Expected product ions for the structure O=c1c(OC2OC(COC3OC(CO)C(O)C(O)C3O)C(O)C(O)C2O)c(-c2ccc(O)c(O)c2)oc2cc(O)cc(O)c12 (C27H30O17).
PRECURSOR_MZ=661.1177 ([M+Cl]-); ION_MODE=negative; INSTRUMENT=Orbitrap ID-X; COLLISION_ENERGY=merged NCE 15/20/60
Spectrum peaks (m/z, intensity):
strong (>30%): 271.024 [C14H7O6-] 300.026
medium (5-30%): 151.003 [C7H3O4-] 178.997 255.029 301.034 625.141
weak (<5%): 243.029
